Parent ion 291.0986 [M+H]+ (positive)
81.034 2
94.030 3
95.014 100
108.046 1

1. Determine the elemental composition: C14H14N2O5
2. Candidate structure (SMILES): O=C(NC1COCC1NC(=O)c1ccco1)c1ccco1
3. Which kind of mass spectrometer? Bruker timsTOF Pro 2
4. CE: 60 eV
5. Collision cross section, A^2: 161.4
